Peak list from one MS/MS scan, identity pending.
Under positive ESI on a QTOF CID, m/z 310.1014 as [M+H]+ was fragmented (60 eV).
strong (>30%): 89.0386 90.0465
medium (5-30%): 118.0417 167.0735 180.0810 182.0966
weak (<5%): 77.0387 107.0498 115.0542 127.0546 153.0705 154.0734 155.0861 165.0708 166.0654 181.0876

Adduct [M+H]+ -> M = 310.1014 - 1.0073 = 309.0941 Da
formula_candidates=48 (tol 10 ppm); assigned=C17H15N3OS; error=+1.7 ppm; rdbe=12
MS2 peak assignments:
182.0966 C13H12N+, loss of C4H4N2OS
181.0876 C13H11N+, loss of C4H5N2OS
180.0810 C13H10N+, loss of C4H6N2OS
167.0735 C12H9N+, loss of C5H7N2OS
90.0465 C7H6+, loss of C10H10N3OS
89.0386 C7H5+, loss of C10H11N3OS
77.0387 C6H5+, loss of C11H11N3OS; phenyl
Structure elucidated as c1c[nH]c(SCc2ccc(C(=O)Nc3ccccc3)cc2)n1; its formula is C17H15N3OS.
